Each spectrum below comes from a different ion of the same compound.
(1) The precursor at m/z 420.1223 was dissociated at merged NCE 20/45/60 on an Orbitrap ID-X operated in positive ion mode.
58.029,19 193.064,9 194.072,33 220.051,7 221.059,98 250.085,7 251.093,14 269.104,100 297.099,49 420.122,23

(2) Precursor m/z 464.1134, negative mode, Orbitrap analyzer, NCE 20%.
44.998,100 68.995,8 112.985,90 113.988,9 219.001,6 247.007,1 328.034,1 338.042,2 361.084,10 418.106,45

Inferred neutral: 419.1150 from 420.1223 as [M+H]+; 419.1152 from 464.1134 as [M+HCOO]-
{"formula": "C22H18ClN5O2", "fragments": "from the [M+H]+ precursor, 251.093 C14H11N4O+, 220.051 C13H6N3O+, 194.072 C12H8N3+, 58.029 C2H4NO+", "smiles": "CNC(=O)c1ccc(-c2cnc3cnc(C(=O)N(C)c4ccc(Cl)cc4)cn23)cc1"}
